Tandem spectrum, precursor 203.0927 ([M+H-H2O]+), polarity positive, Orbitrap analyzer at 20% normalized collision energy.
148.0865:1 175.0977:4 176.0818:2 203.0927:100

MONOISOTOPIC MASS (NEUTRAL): 220.0960. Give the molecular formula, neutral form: C10H12N4O2. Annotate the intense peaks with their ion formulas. 175.0977 C9H11N4+. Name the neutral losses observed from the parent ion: CO (carbon monoxide) to 175.0977. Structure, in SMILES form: c1(C)cnn(-c2c(C(=O)O)c(C)nn2C)c1.
